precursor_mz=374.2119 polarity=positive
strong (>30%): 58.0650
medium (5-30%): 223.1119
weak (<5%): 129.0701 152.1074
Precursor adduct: [M+H]+. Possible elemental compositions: C16H29FN5O2P (+0.9 ppm), C10H31N9O2S2 (+1.1 ppm), C25H27NO2 (+1.2 ppm), C13H30F2N5O3P (-2.2 ppm); 26 CHNOPSFCl formulas within 5 ppm. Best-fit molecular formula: C25H27NO2. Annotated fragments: 223.1119 C16H15O+, 152.1074 C9H14NO+, 129.0701 C10H9+, 58.0650 C3H8N+. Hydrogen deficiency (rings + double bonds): 13. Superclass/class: Stilbenes. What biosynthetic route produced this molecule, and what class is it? Shikimates and Phenylpropanoids; Flavonoids. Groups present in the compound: phenol; secondary amine; benzene ring. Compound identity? Endoxifen. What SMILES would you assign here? CCC(=C(c1ccc(O)cc1)c1ccc(OCCNC)cc1)c1ccccc1. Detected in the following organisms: Homo sapiens. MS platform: Orbitrap ID-X. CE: NCE 30.
